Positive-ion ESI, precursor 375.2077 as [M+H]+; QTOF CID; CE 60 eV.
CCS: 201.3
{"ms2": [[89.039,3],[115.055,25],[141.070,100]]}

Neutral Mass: 374.1994
Candidate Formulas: C22H31O3P (-1.8 ppm), C24H26N2O2 (+2.7 ppm), C19H27ClN6 (+4.9 ppm), C19H26F4N2O (+6.1 ppm), C15H29F3N2O5 (-6.5 ppm); 60 CHNOPSFCl formulas within 10 ppm
Formula: C24H26N2O2
Precursor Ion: C24H27N2O2+
Fragments: 141.070 C11H9+
Smiles: c1cc(COC)ccc1C(=O)N1CCN(Cc2cccc3ccccc23)CC1
